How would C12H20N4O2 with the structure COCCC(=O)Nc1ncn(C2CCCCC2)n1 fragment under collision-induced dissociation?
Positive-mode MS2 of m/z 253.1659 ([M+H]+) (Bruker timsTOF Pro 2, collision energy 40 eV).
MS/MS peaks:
+++ [> 30 %]: 85.051 | ++ [5–30 %]: 111.031 121.051 | + [≤ 5 %]: 83.086 86.048 97.051 139.062
CCS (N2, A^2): 160.7
